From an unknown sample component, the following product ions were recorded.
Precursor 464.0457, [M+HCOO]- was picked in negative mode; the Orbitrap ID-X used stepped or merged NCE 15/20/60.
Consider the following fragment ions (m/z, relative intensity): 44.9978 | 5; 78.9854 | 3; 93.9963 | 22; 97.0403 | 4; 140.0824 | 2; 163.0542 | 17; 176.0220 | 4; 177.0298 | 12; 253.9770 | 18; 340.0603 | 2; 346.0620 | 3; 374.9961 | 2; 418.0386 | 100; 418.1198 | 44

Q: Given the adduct [M+HCOO]-, what is the neutral mass? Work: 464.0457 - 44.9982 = 419.0475 Da.
Taking C16H19Cl2N3O4S from the 124 candidates at 5 ppm (+0.4 ppm error, RDBE 8).
Reading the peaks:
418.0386 C16H18Cl2N3O4S-, loss of formic acid from the adduct (CH2O2)
163.0542 C5H11N2O2S-, loss of C12H9Cl2NO4
97.0403 C4H5N2O-, loss of C13H15Cl2NO5S
93.9963 CH4NO2S-, loss of C16H16Cl2N2O4
78.9854 CH3O2S-, loss of C16H17Cl2N3O4
Annotated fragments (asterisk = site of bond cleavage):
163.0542 *N1CCN(S(C)(=O)=O)CC1
93.9963 *N(*)S(C)(=O)=O
78.9854 *S(C)(=O)=O
Final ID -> CS(=O)(=O)N1CCN(C(=O)CNC(=O)C=Cc2ccc(Cl)c(Cl)c2)CC1 | C16H19Cl2N3O4S
Be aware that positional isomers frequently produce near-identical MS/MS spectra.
